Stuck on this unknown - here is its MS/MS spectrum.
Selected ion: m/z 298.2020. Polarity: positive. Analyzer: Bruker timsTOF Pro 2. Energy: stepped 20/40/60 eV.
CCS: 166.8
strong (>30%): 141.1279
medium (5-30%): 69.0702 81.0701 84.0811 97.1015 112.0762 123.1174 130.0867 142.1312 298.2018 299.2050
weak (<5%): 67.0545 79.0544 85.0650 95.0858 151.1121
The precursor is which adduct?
[M+H]+
Formula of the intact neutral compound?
C16H27NO4
2D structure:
CC(C)(CC1CCOCC1)C(=O)N1CCCC(C(=O)O)C1
